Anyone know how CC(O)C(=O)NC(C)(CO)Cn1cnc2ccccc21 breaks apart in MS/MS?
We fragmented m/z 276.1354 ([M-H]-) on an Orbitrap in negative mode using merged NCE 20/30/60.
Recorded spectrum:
**30-100%** 117.0449,276.1337
**5-30%** 88.0396,204.1129
